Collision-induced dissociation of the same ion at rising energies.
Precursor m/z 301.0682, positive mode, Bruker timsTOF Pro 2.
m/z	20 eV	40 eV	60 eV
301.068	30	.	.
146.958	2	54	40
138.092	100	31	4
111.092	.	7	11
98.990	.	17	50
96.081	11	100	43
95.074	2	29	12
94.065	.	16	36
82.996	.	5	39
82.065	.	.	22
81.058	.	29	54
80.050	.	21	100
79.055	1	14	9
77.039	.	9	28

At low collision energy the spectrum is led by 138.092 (C8H12NO+); at high energy, 80.050 (C5H6N+) takes over.
adduct	[M+H]+
fragments	146.958 C4H3O2S2+, 138.092 C8H12NO+, 111.092 C6H11N2+, 96.081 C6H10N+, 95.074 C6H9N+, 94.065 C6H8N+, 82.996 C4H3S+, 82.065 C5H8N+
formula	C12H16N2O3S2
name	N-[1-(3,5-dimethyl-1,2-oxazol-4-yl)propan-2-yl]thiophene-2-sulfonamide
smiles	Cc1noc(C)c1CC(C)NS(=O)(=O)c1cccs1
